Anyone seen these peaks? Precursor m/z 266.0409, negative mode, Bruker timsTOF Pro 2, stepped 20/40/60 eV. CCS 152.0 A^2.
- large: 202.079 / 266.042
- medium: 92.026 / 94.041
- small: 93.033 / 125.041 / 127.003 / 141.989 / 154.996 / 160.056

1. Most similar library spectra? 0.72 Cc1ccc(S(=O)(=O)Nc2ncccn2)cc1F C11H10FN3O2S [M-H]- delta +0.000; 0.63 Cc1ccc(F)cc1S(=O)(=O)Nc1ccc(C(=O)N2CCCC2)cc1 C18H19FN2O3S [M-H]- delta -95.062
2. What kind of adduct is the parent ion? [M-H]-
3. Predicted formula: C11H10FN3O2S
4. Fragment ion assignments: 94.041 C4H4N3-, 92.026 C4H2N3-
5. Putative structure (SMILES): c1cc(F)c(C)c(S(=O)(=O)Nc2ncccn2)c1
